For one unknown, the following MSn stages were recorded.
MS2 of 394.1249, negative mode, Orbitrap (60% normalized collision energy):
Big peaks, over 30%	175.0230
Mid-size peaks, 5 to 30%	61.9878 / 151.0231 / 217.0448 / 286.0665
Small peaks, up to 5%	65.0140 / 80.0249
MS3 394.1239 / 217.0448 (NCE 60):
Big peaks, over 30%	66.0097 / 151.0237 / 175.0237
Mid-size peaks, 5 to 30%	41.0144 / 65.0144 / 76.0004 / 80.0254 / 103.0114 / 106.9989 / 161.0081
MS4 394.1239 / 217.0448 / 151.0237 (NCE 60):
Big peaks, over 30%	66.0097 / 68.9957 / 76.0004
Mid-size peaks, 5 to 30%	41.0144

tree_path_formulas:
C16H15F3N7O2-, minus C10H11NO2 gives C6H4F3N6-
Ion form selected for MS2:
[M-H]-
Formula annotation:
C16H16F3N7O2
Proposed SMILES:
Cc1nc(C(=O)NC(CO)Cc2ccccc2)nn1-c1n[nH]c(C(F)(F)F)n1
